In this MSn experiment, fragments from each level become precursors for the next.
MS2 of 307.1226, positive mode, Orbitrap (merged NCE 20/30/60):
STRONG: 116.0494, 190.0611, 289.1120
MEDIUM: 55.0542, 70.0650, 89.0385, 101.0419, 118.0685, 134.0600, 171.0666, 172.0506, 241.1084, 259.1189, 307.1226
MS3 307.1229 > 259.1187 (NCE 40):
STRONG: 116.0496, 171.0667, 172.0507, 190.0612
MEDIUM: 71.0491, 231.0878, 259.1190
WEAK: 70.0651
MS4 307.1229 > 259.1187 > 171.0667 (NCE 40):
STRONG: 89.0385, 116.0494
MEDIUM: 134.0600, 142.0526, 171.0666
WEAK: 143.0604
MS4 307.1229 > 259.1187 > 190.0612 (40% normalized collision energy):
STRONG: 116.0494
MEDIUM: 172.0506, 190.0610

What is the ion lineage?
C14H19N4O2S+ -(CH4S)-> C13H15N4O2+ -(C4H8O2)-> C9H7N4+
Name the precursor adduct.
[M+H]+
Q: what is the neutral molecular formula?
C14H18N4O2S
Tentative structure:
CSCCC(CO)NC(=O)c1cc(-c2ccccn2)n[nH]1
